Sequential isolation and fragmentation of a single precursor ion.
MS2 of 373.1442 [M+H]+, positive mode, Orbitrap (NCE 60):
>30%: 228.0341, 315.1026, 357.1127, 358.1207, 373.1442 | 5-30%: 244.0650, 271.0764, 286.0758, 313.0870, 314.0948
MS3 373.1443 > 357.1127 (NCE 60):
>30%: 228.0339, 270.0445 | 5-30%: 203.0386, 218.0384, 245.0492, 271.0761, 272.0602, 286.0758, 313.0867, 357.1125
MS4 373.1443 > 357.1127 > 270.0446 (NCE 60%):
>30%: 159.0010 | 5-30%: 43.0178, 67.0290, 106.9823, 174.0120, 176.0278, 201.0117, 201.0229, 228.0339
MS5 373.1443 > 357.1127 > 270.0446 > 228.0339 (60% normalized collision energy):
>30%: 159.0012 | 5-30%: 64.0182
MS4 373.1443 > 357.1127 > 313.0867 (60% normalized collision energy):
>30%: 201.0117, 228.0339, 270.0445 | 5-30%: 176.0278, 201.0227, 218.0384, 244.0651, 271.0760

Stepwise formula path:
C17H21N6O2S+ -(CH4)-> C16H17N6O2S+ -(C4H9NO)-> C12H8N5OS+ -(C2H2O)-> C10H6N5S+
C17H21N6O2S+ -(CH4)-> C16H17N6O2S+ -(C2H4O)-> C14H13N6OS+
Question: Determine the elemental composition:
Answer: C17H20N6O2S
Question: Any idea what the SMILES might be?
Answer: n1cc(-c2nc(N3CCOCC3)c3sc(C(C)(C)O)cc3n2)cnc1N
